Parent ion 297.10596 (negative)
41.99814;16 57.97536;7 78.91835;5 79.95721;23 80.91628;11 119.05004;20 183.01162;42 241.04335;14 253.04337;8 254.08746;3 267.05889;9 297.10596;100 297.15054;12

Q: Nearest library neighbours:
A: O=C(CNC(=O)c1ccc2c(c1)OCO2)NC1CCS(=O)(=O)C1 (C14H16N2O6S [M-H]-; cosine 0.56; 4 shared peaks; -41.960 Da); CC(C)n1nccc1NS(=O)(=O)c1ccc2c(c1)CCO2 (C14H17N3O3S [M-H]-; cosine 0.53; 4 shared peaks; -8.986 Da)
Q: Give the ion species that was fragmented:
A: [M-H]-
Q: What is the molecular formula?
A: C17H18N2OS
Q: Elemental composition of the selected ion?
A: C17H17N2OS-
Q: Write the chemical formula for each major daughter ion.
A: 267.05889 C15H11N2OS-; 241.04335 C13H9N2OS-; 41.99814 CNO-
Q: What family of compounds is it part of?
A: Organoheterocyclic compounds / Diazanaphthalenes
Q: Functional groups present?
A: thioether; benzene ring; pyrimidine
Q: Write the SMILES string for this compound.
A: CSc1nc(=O)c2c([nH]1)-c1ccccc1CC21CCCC1
Q: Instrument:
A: Orbitrap ID-X, MSn scans merged into one pseudo-MS2
Q: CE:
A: merged NCE 20/40/60
